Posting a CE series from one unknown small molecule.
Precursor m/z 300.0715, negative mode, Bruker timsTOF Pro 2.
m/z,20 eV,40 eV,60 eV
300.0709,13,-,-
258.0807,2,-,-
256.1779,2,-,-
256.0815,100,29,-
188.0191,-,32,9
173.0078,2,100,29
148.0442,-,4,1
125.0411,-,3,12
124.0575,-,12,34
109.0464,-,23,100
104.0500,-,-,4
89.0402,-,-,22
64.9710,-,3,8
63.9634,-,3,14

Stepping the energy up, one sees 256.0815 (C12H15FNO2S-) lose its lead to 109.0464 (C7H6F-).
{"adduct": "[M-H]-", "fragments": "256.0815 C12H15FNO2S-; 188.0191 C7H7FNO2S-; 173.0078 C7H6FO2S-; 109.0464 C7H6F-; 89.0402 C7H5-; 63.9634 O2S-", "formula": "C13H16FNO4S", "smiles": "Cc1cc(F)cc(S(=O)(=O)N2CCCC(C(=O)O)C2)c1"}
